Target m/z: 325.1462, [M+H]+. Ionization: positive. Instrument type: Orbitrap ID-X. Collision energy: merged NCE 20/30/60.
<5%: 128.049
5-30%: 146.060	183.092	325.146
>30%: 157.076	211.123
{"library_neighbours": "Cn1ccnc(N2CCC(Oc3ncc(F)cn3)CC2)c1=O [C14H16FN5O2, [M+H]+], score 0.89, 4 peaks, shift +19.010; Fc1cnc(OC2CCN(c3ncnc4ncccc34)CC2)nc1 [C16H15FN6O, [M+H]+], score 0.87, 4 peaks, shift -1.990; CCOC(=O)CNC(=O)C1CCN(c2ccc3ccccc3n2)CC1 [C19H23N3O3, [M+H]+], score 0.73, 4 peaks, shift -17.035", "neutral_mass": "324.1386", "candidate_formulas": "C12H22ClF5N2 (-0.8 ppm), C12H25ClN4O2S (+0.8 ppm), C18H17FN4O (+0.9 ppm), C7H20ClF3N8O (-3.5 ppm), C16H22FN2O2P (-4.2 ppm); 21 CHNOPSFCl formulas within 5 ppm", "formula": "C18H17FN4O", "smiles": "Fc1cnc(OC2CCN(c3ccc4ccccc4n3)CC2)nc1"}
